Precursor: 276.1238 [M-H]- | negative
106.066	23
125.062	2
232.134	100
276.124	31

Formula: C15H19NO4
Precursor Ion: C15H18NO4-
Fragments: 232.134 C14H18NO2-; 106.066 C7H8N-
Rdbe: 7
Smiles: Cc1cc(NC(=O)CCC2CCCO2)ccc1C(=O)O
Instrument: Bruker timsTOF Pro 2
Collision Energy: stepped 20/40/60 eV
Ccs: 182.4
